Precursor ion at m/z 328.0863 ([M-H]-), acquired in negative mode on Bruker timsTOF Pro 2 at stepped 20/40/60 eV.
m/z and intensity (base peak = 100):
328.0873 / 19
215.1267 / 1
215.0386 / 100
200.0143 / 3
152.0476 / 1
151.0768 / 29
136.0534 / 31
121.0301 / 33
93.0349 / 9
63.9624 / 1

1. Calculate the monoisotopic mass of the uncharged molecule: 329.0933
2. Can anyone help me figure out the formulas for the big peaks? 215.0386 C9H11O4S-, 151.0768 C9H11O2-, 136.0534 C8H8O2-
3. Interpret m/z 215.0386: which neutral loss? C5H7NO2
4. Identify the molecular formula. C14H19NO6S
5. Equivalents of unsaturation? 6
6. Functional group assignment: carboxylic acid, methoxy, sulfonamide, benzene ring, pyrrolidine
7. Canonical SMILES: COc1cc(C)c(S(=O)(=O)N2CCCC2C(=O)O)cc1OC
